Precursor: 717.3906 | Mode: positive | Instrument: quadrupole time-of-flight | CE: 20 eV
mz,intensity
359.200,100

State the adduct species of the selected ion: [2M+H]+
Theoretical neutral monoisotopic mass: 358.1917
Formula: C18H23FN6O
